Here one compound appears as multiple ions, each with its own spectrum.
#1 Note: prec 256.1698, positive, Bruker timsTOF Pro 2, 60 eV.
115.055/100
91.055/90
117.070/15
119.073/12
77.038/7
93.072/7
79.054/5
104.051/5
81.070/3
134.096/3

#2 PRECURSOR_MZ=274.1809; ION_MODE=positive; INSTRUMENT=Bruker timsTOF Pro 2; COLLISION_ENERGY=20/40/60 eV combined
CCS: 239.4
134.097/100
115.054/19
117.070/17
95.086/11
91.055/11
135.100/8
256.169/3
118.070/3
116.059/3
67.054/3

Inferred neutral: 273.1731 from 256.1698 as [M+H-H2O]+, 273.1736 from 274.1809 as [M+H]+
Question: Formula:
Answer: C17H23NO2
Question: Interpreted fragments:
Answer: from the [M+H-H2O]+ precursor, 119.073 C8H9N+, 117.070 C9H9+, 115.055 C9H7+, 91.055 C7H7+, 77.038 C6H5+
Question: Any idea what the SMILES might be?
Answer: O=C(CC1(O)CCCCC1)NC1(c2ccccc2)CC1
Question: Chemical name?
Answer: 2-(1-hydroxycyclohexyl)-N-(1-phenylcyclopropyl)acetamide
